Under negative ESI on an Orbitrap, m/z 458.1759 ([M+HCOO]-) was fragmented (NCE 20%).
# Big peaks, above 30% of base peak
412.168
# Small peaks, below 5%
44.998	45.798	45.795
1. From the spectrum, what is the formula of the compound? C22H27N3O3S
2. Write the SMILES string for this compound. c1c(NC2CCC(OCCOC)CC2)c2cc(-c3cncs3)ccc2n(C)c1=O
3. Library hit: CD38 inhibitor 1
